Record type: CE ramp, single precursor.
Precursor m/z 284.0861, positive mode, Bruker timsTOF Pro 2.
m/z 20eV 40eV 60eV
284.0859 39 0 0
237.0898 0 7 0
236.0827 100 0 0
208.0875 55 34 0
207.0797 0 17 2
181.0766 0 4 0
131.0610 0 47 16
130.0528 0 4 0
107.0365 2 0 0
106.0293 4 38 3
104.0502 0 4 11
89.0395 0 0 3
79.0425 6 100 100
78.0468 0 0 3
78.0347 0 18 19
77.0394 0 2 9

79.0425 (C5H5N+) becomes the base peak at high energy, while 236.0827 (C14H10N3O+) holds that role at low energy.
Question: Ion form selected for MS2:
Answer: [M+H]+
Question: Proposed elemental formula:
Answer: C15H13N3OS
Question: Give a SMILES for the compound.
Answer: CSCc1cccc(-c2noc(-c3ccncc3)n2)c1
Question: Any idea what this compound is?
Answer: 4-(3-{3-[(methylsulfanyl)methyl]phenyl}-1,2,4-oxadiazol-5-yl)pyridine
